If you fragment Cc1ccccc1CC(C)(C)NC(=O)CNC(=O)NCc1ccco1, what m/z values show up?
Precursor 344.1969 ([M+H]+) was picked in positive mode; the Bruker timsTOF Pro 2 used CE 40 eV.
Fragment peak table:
ions = [(75.0555, 0.32, "C2H7N2O+"), (81.0336, 0.57, "C5H5O+"), (101.0346, 0.05, "C3H5N2O2+"), (105.0701, 1.00, "C8H9+"), (119.0860, 0.07), (147.1169, 0.09, "C11H15+")]
Ion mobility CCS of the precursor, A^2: 185.7
